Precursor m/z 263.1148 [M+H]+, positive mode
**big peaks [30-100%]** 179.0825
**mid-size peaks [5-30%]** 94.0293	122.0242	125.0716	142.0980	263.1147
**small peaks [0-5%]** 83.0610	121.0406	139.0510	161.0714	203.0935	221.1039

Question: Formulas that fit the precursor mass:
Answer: C10H19N2O4P (-2.7 ppm), C11H19ClN2O3 (-3.4 ppm), C12H14N4O3 (+3.6 ppm); 16 CHNOPSFCl formulas within 10 ppm
Question: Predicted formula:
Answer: C12H14N4O3
Question: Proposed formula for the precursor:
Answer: C12H15N4O3+
Question: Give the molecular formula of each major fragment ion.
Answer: 203.0935 C10H11N4O+; 179.0825 C9H11N2O2+; 142.0980 C6H12N3O+; 125.0716 C6H9N2O+; 122.0242 C6H4NO2+; 121.0406 C6H5N2O+; 94.0293 C5H4NO+
Question: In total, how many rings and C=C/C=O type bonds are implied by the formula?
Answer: 8
Question: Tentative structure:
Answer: CCC(NC(=O)c1ncccc1O)c1noc(C)n1
Question: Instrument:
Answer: Bruker timsTOF Pro 2
Question: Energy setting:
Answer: 20 eV
Question: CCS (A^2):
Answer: 158.1
